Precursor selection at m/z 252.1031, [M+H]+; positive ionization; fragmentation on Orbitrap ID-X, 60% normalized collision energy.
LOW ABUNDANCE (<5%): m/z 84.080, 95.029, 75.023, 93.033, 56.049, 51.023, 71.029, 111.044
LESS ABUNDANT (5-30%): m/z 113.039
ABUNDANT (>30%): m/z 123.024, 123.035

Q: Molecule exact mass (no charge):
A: 251.0958
Q: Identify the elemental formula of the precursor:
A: C13H15FNO3+
Q: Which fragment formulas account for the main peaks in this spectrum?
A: 123.024 C7H4FO+; 84.080 C5H10N+
Q: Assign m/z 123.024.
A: C7H4FO+
Q: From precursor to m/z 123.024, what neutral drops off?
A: C6H11NO2
Q: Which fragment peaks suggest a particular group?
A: 84.080 = tetrahydropyridinium (piperidine type)
Q: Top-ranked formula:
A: C13H14FNO3
Q: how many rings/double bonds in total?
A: 7
Q: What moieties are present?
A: carboxylic acid, amide, benzene ring, piperidine, aryl fluoride
Q: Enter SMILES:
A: O=C(O)C1CCCN(C(=O)c2ccc(F)cc2)C1
